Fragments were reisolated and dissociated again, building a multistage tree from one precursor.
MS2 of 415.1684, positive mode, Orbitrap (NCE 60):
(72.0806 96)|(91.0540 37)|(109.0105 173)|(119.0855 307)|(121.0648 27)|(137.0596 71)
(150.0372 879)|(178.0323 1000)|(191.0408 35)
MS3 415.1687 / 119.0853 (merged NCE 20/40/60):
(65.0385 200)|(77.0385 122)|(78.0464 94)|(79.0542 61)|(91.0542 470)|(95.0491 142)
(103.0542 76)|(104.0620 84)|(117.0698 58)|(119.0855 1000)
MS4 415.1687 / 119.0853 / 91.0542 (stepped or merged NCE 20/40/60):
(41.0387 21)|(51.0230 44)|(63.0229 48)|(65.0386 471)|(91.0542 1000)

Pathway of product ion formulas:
C22H27N2O4S+, minus C13H16N2O4S gives C9H11+, minus C2H4 gives C7H7+
{"adduct": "[M+H]+", "formula": "C22H26N2O4S", "smiles": "COc1ccc(C2Sc3ccccc3N(CCN(C)C)C(=O)C2OC(C)=O)cc1", "name": "diltiazem"}
